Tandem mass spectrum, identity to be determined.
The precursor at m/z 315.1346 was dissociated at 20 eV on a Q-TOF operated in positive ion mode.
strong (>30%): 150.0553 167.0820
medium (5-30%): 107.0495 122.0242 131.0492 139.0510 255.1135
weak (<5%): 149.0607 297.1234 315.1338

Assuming [M+H]+, subtracting the adduct gives 315.1346 - 1.0073 = 314.1273 Da for the neutral.
Got 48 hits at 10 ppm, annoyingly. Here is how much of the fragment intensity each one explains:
C10H18N8O2S -0.1 ppm, 100%
C14H19FN2O5 -1.5 ppm, 100%
C17H18N2O4 +2.1 ppm, 100%
C12H19ClN6O2 +4.8 ppm, 100%
C11H19N6O3P +5.4 ppm, 100%
Equal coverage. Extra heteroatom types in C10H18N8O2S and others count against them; C17H18N2O4 stands (+2.1 ppm, RDBE 10).
Proposed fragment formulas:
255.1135 C15H15N2O2+, loss of acetic acid (C2H4O2)
167.0820 C8H11N2O2+, loss of C9H8O2
150.0553 C8H8NO2+, loss of C9H11NO2
122.0242 C6H4NO2+, loss of C11H15NO2
107.0495 C7H7O+, loss of C10H12N2O3
Possible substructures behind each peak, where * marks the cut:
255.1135 *C(NC(=O)c1cccnc1OCC)c1ccccc1
167.0820 *NC(=O)c1cccnc1OCC
150.0553 *C(=O)c1cccnc1OCC
122.0242 *Oc1ncccc1C(*)=O
Annotated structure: 3-[(2-ethoxypyridin-3-yl)formamido]-3-phenylpropanoic acid (C17H18N2O4), CCOc1ncccc1C(=O)NC(CC(=O)O)c1ccccc1
